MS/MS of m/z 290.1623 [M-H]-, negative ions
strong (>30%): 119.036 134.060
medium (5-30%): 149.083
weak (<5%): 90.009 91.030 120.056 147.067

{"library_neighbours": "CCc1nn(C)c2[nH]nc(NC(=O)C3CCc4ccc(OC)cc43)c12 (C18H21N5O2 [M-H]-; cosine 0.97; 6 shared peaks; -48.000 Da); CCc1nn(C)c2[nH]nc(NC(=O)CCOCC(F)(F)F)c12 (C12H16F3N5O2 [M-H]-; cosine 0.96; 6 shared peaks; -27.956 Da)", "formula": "C14H21N5O2", "fragments": "149.083 C7H9N4-; 119.036 C5H3N4-", "smiles": "CCc1nn(C)c2[nH]nc(NC(=O)C3CCCOC3C)c12", "instrument": "Bruker timsTOF Pro 2", "collision_energy": "60 eV", "ccs": "175.8"}
